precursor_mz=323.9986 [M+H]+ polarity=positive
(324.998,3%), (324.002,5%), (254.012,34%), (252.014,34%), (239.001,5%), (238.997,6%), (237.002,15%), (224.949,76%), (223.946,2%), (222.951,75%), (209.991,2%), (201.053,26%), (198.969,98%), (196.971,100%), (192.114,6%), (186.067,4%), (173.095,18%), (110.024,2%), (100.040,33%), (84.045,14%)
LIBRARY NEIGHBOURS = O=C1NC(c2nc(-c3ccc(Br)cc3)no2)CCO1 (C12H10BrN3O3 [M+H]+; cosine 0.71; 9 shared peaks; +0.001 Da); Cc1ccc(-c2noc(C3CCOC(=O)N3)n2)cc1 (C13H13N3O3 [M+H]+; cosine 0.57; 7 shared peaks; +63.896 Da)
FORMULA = C12H10BrN3O3
FRAGMENTS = 252.014 C10H11BrN3+; 237.002 C10H10BrN2+; 222.951 C8H4BrN2O+; 196.971 C7H6BrN2+; 186.067 C10H8N3O+; 173.095 C10H11N3+; 100.040 C4H6NO2+; 84.045 C4H6NO+
GROUPS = carbamate; benzene ring; aryl bromide
SMILES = CC1OC(=O)NC1c1nc(-c2ccc(Br)cc2)no1
INSTRUMENT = Bruker timsTOF Pro 2
COLLISION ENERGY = 20 eV
CCS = 173.5
